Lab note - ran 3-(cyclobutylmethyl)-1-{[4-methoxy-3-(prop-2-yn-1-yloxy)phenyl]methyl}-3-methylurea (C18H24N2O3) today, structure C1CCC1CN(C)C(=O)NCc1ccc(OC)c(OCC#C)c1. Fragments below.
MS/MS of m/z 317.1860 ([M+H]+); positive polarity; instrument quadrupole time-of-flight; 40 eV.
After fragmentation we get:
abundant [over 30%]: m/z 91.055 [C7H7+], 104.062 [C8H8+], 115.055 [C9H7+], 117.070 [C9H9+], 131.050 [C9H7O+], 132.057 [C9H8O+], 147.081 [C10H11O+]
less abundant [5 to 30%]: m/z 69.070 [C5H9+], 77.039 [C6H5+], 78.047 [C6H6+], 79.054 [C6H7+], 103.055 [C8H7+], 107.049 [C7H7O+], 108.057 [C7H8O+], 175.076 [C11H11O2+]
low abundance [up to 5%]: m/z 90.046 [C7H6+], 119.085 [C9H11+], 126.092 [C7H12NO+], 128.062 [C10H8+], 146.072 [C10H10O+]
CCS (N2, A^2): 179.6
